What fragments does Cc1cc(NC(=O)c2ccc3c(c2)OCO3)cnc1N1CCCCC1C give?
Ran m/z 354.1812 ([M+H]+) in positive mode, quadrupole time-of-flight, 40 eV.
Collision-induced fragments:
mass=121.0289;height=3
mass=122.0716;height=10
mass=123.0440;height=2
mass=125.0712;height=4
mass=137.0709;height=4
mass=149.0239;height=91
mass=150.0667;height=10
mass=162.0669;height=6
mass=232.1451;height=2
mass=255.0779;height=7
mass=271.0952;height=9
mass=272.1035;height=85
mass=284.1036;height=73
mass=296.1027;height=2
mass=298.1205;height=3
mass=310.1189;height=2
mass=352.1668;height=15
mass=354.1817;height=100
Collision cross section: 192.8
